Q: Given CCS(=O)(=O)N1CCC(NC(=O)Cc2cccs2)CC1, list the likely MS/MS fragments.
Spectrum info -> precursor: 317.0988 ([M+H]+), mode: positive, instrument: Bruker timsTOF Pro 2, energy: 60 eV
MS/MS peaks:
(68.050, 3) [C4H6N+] (68.980, 2)
(82.065, 8) [C5H8N+] (83.073, 3) [C5H9N+]
(84.081, 32) [C5H10N+] (97.011, 100) [C5H5S+]
(99.007, 4) (99.027, 3) [C5H7S+]
(122.028, 2) [C3H8NO2S+]
